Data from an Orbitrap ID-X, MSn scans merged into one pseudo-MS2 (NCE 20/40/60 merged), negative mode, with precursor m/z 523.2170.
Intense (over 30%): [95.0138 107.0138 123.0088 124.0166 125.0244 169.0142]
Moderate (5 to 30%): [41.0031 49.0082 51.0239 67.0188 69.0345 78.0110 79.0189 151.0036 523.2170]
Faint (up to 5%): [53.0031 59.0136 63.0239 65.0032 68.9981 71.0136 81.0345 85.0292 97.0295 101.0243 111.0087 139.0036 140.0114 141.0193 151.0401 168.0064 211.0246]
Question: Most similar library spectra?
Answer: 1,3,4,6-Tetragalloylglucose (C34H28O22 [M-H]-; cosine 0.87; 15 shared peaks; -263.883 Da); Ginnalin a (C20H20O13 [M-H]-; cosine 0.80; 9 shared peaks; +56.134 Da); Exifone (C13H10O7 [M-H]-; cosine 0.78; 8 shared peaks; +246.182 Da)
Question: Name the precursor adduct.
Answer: [M-H]-
Question: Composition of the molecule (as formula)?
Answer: C26H36O11
Question: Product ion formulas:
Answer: 169.0142 C7H5O5-; 125.0244 C6H5O3-; 124.0166 C6H4O3-; 123.0088 C6H3O3-; 107.0138 C6H3O2-; 95.0138 C5H3O2-; 51.0239 C4H3-; 41.0031 C2HO-
